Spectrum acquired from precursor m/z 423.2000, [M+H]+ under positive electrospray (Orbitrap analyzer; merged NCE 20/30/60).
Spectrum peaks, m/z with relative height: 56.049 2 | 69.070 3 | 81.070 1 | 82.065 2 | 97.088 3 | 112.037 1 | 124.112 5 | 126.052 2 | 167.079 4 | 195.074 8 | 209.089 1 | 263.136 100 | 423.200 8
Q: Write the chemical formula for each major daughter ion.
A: 263.136 C12H18F3N2O+, 195.074 C7H10F3N2O+, 124.112 C8H14N+
Q: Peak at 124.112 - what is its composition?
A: C8H14N+
Q: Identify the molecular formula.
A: C21H25F3N4O2
Q: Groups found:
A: lactam, tertiary amine, benzene ring, piperidine, pyrimidine, trifluoromethyl
Q: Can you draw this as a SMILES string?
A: Cc1nc2ccccc2c(=O)n1CC1CCN(C2CCN(CC(F)(F)F)C2=O)CC1
